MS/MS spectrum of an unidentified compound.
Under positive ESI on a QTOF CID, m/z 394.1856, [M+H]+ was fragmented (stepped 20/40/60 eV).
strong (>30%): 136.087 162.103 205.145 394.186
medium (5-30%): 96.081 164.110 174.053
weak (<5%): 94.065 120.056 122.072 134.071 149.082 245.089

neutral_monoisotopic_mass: 393.1776. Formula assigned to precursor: C19H23F3N5O+. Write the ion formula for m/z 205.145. C11H17N4+. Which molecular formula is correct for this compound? C19H22F3N5O. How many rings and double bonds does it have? 10. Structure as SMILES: O=C(CN1CCCC(c2nncn2C2CC2)C1)Nc1cccc(C(F)(F)F)c1.
